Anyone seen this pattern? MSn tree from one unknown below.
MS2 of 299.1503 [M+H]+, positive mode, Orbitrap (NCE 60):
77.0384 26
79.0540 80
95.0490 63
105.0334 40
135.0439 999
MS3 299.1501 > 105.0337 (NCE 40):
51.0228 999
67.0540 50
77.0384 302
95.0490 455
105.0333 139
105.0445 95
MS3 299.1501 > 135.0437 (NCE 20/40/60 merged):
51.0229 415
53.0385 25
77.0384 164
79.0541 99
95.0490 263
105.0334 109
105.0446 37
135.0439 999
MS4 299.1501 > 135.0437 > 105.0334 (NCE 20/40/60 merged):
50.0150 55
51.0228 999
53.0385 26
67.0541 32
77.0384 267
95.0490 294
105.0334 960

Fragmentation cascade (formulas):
C16H19N4O2+ -(C9H14N4O)-> C7H5O+
C16H19N4O2+ -(C8H12N4)-> C8H7O2+ -(CH2O)-> C7H5O+
1. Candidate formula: C16H18N4O2
2. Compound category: Piperazines
3. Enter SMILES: c1cnc(N2CCN(Cc3ccc4c(c3)OCO4)CC2)nc1
4. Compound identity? piribedil
